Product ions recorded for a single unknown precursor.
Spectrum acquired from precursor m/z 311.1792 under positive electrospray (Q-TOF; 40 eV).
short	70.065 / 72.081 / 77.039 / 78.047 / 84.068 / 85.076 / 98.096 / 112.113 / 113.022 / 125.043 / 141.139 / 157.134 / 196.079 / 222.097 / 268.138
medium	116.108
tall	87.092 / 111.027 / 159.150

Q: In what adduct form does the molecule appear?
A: [M+H]+
Q: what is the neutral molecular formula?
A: C16H26N2O2S
Q: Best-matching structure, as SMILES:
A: CCC(CO)N1CCN(C(=O)CCc2ccc(C)s2)CC1
